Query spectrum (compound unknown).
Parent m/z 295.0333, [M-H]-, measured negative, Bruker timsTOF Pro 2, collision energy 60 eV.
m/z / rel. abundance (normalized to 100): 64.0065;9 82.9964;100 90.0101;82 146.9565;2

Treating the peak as [M-H]- leaves a neutral of 295.0333 + 1.0073 = 296.0406 Da.
Formula: C11H12N4O2S2, +1.4 ppm, RDBE 8 (one of 69 candidates at 10 ppm).
Fragment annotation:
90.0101 C4N3-, loss of C7H11NO2S2
82.9964 C4H3S-, loss of C7H8N4O2S
Suggested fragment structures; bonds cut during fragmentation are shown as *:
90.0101 *c1nn(*)cc1C#N
82.9964 *c1cccs1
Solution: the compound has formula C11H12N4O2S2 and SMILES CC(C)n1cc(C#N)c(NS(=O)(=O)c2cccs2)n1.
